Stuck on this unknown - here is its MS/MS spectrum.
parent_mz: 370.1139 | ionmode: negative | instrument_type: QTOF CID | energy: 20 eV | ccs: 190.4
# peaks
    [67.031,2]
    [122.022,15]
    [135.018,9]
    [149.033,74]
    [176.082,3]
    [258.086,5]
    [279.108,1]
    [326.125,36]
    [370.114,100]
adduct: [M-H]-
neutral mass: 371.1205
precursor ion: C15H15F3N5O3-
fragments: 326.125 C14H15F3N5O-; 149.033 C5H4F3N2-; 135.018 C4H2F3N2-
formula: C15H16F3N5O3
rdbe: 9
smiles: Cn1ncc(C(F)(F)F)c1C(=O)N1CCC(n2cc(C(=O)O)cn2)CC1
